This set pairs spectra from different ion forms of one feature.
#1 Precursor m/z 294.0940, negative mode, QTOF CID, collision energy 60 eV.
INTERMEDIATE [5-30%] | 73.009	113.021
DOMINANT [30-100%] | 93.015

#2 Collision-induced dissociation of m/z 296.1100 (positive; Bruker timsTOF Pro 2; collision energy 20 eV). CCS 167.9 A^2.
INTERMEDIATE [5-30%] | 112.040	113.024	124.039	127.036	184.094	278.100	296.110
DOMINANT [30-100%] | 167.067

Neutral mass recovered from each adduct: 295.1013 from 294.0940 as [M-H]-; 295.1027 from 296.1100 as [M+H]+.
Q: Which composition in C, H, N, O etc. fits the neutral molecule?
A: C15H15F2NO3
Q: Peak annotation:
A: from the [M+H]+ precursor, 278.100 C15H14F2NO2+; 184.094 C10H12F2N+; 167.067 C10H9F2+; 124.039 C6H6NO2+; 112.040 C5H6NO2+
Q: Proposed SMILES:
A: N(C(=O)C1CC1C(=O)O)C(c1cc(F)ccc1F)C1CC1
